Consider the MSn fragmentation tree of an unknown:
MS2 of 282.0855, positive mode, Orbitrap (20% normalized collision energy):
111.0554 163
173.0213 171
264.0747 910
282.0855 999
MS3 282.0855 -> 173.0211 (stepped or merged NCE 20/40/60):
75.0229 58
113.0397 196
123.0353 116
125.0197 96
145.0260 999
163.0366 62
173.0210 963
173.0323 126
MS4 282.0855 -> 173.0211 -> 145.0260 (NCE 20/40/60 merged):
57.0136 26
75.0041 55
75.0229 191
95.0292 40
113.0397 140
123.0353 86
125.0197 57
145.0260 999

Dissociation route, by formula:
C13H11F3N3O+ -(C5H7N3)-> C8H4F3O+ -(CO)-> C7H4F3+
Question: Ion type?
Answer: [M+H]+
Question: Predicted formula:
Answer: C13H10F3N3O
Question: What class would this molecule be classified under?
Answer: Benzene and substituted derivatives / Trifluoromethylbenzenes
Question: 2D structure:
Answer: Nc1ccc(NC(=O)c2ccc(C(F)(F)F)cc2)nc1
Question: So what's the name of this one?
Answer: TFAP
